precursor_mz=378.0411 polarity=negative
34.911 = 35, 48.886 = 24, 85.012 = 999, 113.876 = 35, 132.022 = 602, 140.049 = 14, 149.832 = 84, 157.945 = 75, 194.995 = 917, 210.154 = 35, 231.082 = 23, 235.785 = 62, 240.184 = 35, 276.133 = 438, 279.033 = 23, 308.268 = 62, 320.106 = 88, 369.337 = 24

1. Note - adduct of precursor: [M-H]-
2. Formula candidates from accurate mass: C13H13ClF3N5OS (+0.6 ppm), C15H10F5NO5 (+1.2 ppm), C11H20F2NO5PS2 (-1.3 ppm), C11H6F5N7O3 (+8.3 ppm); 159 CHNOPSFCl formulas within 10 ppm
3. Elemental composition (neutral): C13H13ClF3N5OS
4. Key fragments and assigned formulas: 194.995 C6H3ClF3N2-
5. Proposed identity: N-(2-{[3-chloro-5-(trifluoromethyl)pyridin-2-yl]amino}ethyl)-4-ethyl-1,2,3-thiadiazole-5-carboxamide
6. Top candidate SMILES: CCc1nnsc1C(=O)NCCNc1ncc(C(F)(F)F)cc1Cl
7. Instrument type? Bruker timsTOF Pro 2
8. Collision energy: 40 eV
9. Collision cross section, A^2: 187.4
